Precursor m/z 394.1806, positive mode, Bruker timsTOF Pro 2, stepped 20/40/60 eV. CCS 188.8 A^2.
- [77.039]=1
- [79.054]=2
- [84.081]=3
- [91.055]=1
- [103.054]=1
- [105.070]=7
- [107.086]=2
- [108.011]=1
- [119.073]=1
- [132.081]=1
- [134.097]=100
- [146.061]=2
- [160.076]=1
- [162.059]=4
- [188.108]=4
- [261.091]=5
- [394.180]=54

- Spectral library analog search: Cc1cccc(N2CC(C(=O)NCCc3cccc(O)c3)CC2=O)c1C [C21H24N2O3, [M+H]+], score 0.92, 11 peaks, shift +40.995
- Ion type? [M+H]+
- Which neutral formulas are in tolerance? C19H27N3O4S (+2.8 ppm), C19H27F4NOS (-4.1 ppm), C18H30Cl2FN3O (-4.3 ppm), C21H25F2NO4 (-4.7 ppm), C14H28ClN7O2S (+5.0 ppm); 90 CHNOPSFCl formulas within 10 ppm
- Write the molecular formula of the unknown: C19H27N3O4S
- Precursor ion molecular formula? C19H28N3O4S+
- Diagnostic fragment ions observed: 84.081 = tetrahydropyridinium (piperidine type)
- Identify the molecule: 1-(2,3-dimethylphenyl)-N-(1-methanesulfonylpiperidin-4-yl)-5-oxopyrrolidine-3-carboxamide
- Identify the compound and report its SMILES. Cc1cccc(N2CC(C(=O)NC3CCN(S(C)(=O)=O)CC3)CC2=O)c1C
